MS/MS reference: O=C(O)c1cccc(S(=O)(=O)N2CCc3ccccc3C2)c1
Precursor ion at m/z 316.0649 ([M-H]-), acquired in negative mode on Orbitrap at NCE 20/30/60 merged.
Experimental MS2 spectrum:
196.0433:100 63.9620:42 64.9698:41 141.0015:28 316.0636:27 272.0742:12 130.0659:3
